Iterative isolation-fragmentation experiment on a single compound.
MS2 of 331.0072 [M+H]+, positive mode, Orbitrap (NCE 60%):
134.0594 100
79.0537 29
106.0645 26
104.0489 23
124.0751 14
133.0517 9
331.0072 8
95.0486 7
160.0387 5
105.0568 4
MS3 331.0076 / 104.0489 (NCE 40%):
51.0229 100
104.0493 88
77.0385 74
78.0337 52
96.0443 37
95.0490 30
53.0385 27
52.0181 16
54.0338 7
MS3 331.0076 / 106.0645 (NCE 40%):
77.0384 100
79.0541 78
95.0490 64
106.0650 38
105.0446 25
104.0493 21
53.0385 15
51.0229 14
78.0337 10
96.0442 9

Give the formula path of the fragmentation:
C15H12BrN2O2+, minus C8H6BrNO2 gives C7H6N+
C15H12BrN2O2+, minus C8H4BrNO2 gives C7H8N+
1. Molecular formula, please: C15H11BrN2O2
2. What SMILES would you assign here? Cc1ccc2oc(C(=O)Nc3cccc(Br)c3)cc2n1
